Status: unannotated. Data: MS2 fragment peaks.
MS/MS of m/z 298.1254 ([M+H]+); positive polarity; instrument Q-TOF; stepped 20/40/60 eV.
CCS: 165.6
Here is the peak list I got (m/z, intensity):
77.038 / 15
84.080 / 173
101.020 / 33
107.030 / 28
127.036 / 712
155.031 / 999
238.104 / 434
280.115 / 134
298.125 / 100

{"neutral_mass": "297.1176", "fragments": "280.115 C15H16F2NO2+; 238.104 C13H14F2NO+; 155.031 C8H5F2O+; 127.036 C7H5F2+; 84.080 C5H10N+", "neutral_losses": "H2O (water) to 280.115; C2H4O2 (acetic acid) to 238.104", "formula": "C15H17F2NO3", "rdbe": "7", "groups": "carboxylic acid; amide; benzene ring; piperidine", "smiles": "C(=O)(c1ccc(C(F)F)cc1)N1CCCCC1CC(=O)O"}
